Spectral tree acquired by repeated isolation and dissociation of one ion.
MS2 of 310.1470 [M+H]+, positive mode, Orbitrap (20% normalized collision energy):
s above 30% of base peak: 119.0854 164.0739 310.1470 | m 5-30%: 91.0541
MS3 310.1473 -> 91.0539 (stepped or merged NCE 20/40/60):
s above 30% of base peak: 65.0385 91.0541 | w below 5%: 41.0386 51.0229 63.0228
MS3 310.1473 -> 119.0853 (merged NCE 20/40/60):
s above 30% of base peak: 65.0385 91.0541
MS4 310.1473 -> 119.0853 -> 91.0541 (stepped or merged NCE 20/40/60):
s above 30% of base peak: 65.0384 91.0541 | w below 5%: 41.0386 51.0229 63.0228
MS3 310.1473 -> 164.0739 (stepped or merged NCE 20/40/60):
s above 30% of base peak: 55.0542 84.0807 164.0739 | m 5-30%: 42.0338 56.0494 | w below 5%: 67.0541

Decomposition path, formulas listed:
C16H24NO3S+ -(C9H17NO3S)-> C7H7+
C16H24NO3S+ -(C7H13NO3S)-> C9H11+ -(C2H4)-> C7H7+
C16H24NO3S+ -(C10H10O)-> C6H14NO2S+
- What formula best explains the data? C16H23NO3S
- Proposed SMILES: CCC(C(=O)N1CCC(S(C)(=O)=O)CC1)c1ccccc1
